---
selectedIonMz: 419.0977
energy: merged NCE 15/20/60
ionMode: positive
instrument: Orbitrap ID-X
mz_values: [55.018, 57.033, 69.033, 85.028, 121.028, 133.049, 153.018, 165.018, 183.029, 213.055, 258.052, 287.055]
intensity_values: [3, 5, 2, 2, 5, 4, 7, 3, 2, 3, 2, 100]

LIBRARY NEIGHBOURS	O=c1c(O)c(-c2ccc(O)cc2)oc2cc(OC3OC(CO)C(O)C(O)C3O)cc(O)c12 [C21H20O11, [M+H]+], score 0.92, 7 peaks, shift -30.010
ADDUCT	[M+H]+
FORMULA	C20H18O10
FRAGMENTS	287.055 C15H11O6+; 165.018 C8H5O4+; 153.018 C7H5O4+; 133.049 C5H9O4+; 57.033 C3H5O+; 55.018 C3H3O+
NP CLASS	Shikimates and Phenylpropanoids > Flavonoids
SMILES	O=c1c(OC2OC(CO)C(O)C2O)c(-c2ccc(O)cc2)oc2cc(O)cc(O)c12
NAME	Juglanin
REPORTED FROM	Rosa gallica, Polygonum aviculare, Phlebodium decumanum, Rosa rugosa, among others
